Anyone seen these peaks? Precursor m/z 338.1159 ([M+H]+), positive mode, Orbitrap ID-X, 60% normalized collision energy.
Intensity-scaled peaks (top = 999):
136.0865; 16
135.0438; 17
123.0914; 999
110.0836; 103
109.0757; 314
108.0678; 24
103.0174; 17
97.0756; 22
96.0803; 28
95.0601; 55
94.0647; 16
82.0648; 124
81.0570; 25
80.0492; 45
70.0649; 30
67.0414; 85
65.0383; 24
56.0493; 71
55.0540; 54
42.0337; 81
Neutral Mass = 337.1096
Precursor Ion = C15H20N3O4S+
Fragments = 123.0914 C7H11N2+, 110.0836 C6H10N2+, 109.0757 C6H9N2+
Formula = C15H19N3O4S
Rdbe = 8
Groups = ester; methoxy; sulfonamide; benzene ring; pyrazole
Smiles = O(C)C(=O)c1ccc(S(=O)(=O)NCCc2cc(C)n(C)n2)cc1
